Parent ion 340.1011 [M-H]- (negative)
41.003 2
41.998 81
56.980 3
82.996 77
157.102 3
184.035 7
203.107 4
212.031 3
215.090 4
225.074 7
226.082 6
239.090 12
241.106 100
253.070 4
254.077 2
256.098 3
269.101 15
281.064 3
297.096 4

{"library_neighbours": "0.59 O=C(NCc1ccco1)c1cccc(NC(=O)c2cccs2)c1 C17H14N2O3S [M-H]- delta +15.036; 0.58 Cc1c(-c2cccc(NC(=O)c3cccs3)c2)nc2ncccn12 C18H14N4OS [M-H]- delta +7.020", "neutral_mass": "341.1086", "formula": "C19H19NO3S", "precursor_ion": "C19H18NO3S-", "fragments": "297.096 C18H17O2S-, 269.101 C17H17OS-, 253.070 C16H13OS-, 241.106 C16H17S-, 239.090 C16H15S-, 157.102 C12H13-, 82.996 C4H3S-, 41.998 CNO-", "neutral_losses": "CHNO (isocyanic acid) to 297.096", "smiles": "CC(C)(C)c1ccc(C2NC(=O)C(O)=C2C(=O)c2cccs2)cc1", "instrument": "Orbitrap ID-X", "collision_energy": "NCE 60"}
